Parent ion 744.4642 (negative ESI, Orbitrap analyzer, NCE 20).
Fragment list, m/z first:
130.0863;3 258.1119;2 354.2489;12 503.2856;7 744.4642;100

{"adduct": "[M-H]-", "fragments": "503.2856 C26H39N4O6-", "formula": "C38H63N7O8", "name": "Neuromedin N", "smiles": "CCC(C)C(NC(=O)C(Cc1ccc(O)cc1)NC(=O)C1CCCN1C(=O)C(NC(=O)C(N)CCCCN)C(C)CC)C(=O)NC(CC(C)C)C(=O)O"}
